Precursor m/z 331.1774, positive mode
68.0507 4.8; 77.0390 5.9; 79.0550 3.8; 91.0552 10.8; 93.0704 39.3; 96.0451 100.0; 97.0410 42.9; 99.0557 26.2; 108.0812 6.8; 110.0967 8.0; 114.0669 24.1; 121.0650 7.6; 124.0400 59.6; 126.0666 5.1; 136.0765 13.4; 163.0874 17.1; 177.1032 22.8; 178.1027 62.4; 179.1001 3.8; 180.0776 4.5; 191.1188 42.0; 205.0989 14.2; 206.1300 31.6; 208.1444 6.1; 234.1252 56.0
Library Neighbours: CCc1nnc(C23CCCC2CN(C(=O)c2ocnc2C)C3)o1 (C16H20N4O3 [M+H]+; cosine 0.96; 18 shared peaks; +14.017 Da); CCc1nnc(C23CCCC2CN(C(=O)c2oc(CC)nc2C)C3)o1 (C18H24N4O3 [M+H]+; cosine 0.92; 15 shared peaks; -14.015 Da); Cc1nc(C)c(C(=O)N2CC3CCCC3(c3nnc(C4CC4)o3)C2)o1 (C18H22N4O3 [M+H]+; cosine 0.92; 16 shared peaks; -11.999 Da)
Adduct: [M+H]+
Formula: C17H22N4O3
Fragments: 234.1252 C12H16N3O2+, 191.1188 C11H15N2O+, 124.0400 C6H6NO2+, 97.0410 C4H5N2O+, 96.0451 C5H6NO+
Smiles: CCc1nnc(C23CCCC2CN(C(=O)c2oc(C)nc2C)C3)o1
Instrument: Bruker timsTOF Pro 2
Collision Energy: 40 eV
Ccs: 178.9
